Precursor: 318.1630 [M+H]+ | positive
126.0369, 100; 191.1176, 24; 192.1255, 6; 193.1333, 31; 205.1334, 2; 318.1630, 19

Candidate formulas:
C17H23N3OS (-1.4 ppm), C11H26Cl2FN5 (+2.5 ppm), C19H24ClNO (+3.4 ppm); 14 CHNOPSFCl formulas within 5 ppm
Which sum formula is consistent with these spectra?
C17H23N3OS
Note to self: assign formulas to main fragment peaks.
193.1333 C11H17N2O+; 192.1255 C11H16N2O+; 191.1176 C11H15N2O+; 126.0369 C6H8NS+
Structure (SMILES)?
COc1ccccc1N1CCN(Cc2sc(C)nc2C)CC1
Instrument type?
Orbitrap ID-X
CE:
NCE 20%
